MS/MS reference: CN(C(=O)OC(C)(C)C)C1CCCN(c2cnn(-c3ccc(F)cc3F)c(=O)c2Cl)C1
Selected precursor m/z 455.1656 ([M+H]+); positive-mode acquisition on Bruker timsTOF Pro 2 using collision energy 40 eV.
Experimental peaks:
{"peaks": {"399.1038": 20, "355.1141": 7, "324.0718": 100, "319.1368": 7, "304.1137": 3, "276.0948": 7, "270.0248": 7, "195.0319": 2, "142.0865": 5, "141.0260": 4, "98.0965": 13}}
